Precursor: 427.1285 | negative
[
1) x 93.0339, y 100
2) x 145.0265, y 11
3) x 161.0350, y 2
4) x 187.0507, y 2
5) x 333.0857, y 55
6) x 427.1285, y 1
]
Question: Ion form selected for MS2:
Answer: [M-H]-
Question: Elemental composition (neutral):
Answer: C23H19F3N2O3
Question: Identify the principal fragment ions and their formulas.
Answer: 333.0857 C17H12F3N2O2-, 145.0265 C7H4F3-, 93.0339 C6H5O-
Question: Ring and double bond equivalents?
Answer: 14
Question: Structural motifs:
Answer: amide; benzene ring; trifluoromethyl
Question: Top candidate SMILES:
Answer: O=C(NCCOc1ccccc1)c1ccccc1NC(=O)c1ccccc1C(F)(F)F
Question: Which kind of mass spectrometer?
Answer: Orbitrap ID-X
Question: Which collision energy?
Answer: NCE 30%
